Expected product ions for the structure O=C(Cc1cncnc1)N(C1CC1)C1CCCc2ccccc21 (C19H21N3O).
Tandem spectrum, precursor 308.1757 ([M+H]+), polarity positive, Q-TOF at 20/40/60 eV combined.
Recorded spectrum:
- >30%: 91.0548 [C7H7+] 131.0865 [C10H11+] 178.0985 [C9H12N3O+] 308.1759 [C19H22N3O+]
- 5-30%: 94.0538 [C5H6N2+] 116.0628 [C9H8+] 121.0404 [C6H5N2O+] 129.0707 [C10H9+] 151.0875
- <5%: 93.0453 [C5H5N2+] 111.0561 115.0551 [C9H7+] 123.0927 133.0769 186.1289 [C13H16N+]
CCS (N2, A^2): 177.5
